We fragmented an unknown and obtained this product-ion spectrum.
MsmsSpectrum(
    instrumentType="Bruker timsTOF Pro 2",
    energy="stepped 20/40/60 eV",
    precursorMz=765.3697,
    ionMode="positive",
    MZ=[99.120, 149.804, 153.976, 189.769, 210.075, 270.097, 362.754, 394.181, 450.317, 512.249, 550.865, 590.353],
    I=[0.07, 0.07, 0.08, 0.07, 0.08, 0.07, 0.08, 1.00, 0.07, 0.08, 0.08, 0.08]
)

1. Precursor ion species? [2M+Na]+
2. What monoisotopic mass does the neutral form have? 371.1908
3. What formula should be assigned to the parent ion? C38H54F4N2NaO8+
4. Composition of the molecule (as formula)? C19H27F2NO4
5. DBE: 6
6. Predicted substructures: amide; methoxy; benzene ring; pyrrolidine
7. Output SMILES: CCC(CC)(C(=O)N1CCC(OC(F)F)C1)c1ccc(OC)c(OC)c1
